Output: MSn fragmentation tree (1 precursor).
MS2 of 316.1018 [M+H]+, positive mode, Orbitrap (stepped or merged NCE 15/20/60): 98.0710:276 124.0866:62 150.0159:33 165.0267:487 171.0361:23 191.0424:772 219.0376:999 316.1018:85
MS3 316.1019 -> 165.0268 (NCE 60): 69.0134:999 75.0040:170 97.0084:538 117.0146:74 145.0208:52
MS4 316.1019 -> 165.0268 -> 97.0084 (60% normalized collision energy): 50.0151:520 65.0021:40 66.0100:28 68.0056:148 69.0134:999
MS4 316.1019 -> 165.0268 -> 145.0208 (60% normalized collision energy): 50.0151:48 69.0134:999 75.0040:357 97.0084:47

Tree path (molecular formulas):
C12H13F3N5O2+ -(C7H9N3O)-> C5H4F3N2O+ -(FH)-> C5H3F2N2O+
{"formula": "C12H12F3N5O2", "smiles": "CC(C(=O)Nc1cnn(C)c1)n1nc(C(F)(F)F)ccc1=O"}
